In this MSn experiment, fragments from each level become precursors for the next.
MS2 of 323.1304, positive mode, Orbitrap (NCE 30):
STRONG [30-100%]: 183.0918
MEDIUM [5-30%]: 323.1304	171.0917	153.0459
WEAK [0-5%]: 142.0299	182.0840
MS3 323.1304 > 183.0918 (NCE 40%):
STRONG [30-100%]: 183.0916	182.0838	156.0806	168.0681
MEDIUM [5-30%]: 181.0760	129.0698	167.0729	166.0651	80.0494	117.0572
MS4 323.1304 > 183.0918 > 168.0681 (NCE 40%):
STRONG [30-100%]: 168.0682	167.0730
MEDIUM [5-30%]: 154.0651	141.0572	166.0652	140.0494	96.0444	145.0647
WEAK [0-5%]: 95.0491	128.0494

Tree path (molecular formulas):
C18H16FN4O+ -(C6H5FN2O)-> C12H11N2+ -(CH3)-> C11H8N2+
{"adduct": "[M+H]+", "formula": "C18H15FN4O", "smiles": "O=C(c1ccc(F)cn1)N1CCc2c(cnn2-c2ccccc2)C1"}
